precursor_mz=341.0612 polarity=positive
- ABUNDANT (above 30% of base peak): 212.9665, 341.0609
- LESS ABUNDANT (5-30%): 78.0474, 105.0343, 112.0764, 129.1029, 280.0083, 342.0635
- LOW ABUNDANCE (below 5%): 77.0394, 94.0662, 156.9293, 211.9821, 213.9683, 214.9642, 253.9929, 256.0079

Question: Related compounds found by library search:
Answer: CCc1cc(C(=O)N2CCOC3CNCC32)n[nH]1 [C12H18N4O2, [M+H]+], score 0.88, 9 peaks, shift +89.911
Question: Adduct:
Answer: [M+H]+
Question: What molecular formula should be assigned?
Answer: C13H17BrN4O2
Question: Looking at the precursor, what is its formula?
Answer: C13H18BrN4O2+
Question: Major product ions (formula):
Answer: 280.0083 C11H11BrN3O+, 212.9665 C7H6BrN2O+, 129.1029 C6H13N2O+, 112.0764 C6H10NO+, 78.0474 C6H6+
Question: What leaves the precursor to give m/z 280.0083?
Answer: C2H7NO
Question: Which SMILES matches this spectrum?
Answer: O=C(c1[nH]nc(C2CC2)c1Br)N1CCOC2CNCC21
Question: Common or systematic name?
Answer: 5-[(4aR,7aS)-octahydropyrrolo[3,4-b][1,4]oxazine-4-carbonyl]-4-bromo-3-cyclopropyl-1H-pyrazole
Question: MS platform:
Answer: Bruker timsTOF Pro 2
Question: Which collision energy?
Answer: stepped 20/40/60 eV
Question: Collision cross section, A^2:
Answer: 170.6
